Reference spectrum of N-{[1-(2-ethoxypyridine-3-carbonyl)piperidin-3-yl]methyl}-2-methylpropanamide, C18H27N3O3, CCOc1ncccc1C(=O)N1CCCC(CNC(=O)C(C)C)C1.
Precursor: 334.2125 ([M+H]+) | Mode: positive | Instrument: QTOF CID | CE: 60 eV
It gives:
strong (>30%): 94.0288 122.0241
medium (5-30%): 66.0339 78.0338 98.0966 124.0398 150.0555
weak (<5%): 80.0497 104.0497 106.0288
Ion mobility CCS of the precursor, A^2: 181.1
